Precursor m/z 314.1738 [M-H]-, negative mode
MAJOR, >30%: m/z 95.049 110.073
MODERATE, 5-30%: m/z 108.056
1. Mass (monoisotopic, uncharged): 315.1808
2. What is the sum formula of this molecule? C15H21N7O
3. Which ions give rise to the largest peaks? 110.073 C5H8N3-, 108.056 C5H6N3-, 95.049 C6H7O-
4. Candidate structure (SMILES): N1(c2ncccn2)CCC(NC(=O)Nc2cc(C)nn2C)CC1
5. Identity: 3-(1,3-dimethyl-1H-pyrazol-5-yl)-1-[1-(pyrimidin-2-yl)piperidin-4-yl]urea
6. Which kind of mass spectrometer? Bruker timsTOF Pro 2
7. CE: 60 eV
8. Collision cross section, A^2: 188.6
